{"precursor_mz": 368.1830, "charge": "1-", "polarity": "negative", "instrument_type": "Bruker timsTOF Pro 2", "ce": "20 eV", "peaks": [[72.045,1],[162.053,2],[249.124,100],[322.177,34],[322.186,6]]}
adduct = [M+HCOO]-
candidate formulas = C16H25N3O4 (+0.9 ppm), C14H30FN3S2 (-5.3 ppm), C16H25F4NO (-7.5 ppm), C14H24F3N3O2 (+8.5 ppm); 24 CHNOPSFCl formulas within 10 ppm
formula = C16H25N3O4
precursor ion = C17H26N3O6-
neutral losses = CH2O2 (formic acid from the adduct) to 322.177
rdbe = 6
smiles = CNC(=O)CC1(O)CCCN(C(=O)c2nc(C(C)C)oc2C)C1
